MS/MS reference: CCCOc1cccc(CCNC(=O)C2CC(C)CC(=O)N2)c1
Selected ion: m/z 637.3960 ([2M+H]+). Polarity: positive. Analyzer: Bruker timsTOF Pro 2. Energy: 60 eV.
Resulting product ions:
112.076: 0.94 "C6H10NO+"
121.065: 0.51 "C8H9O+"
138.092: 0.29 "C8H12NO+"
163.112: 1.00 "C11H15O+"
180.139: 0.77 "C11H18NO+"
277.156: 0.60 "C15H21N2O3+"
301.191: 0.05 "C18H25N2O2+"
319.203: 0.46 "C18H27N2O3+"
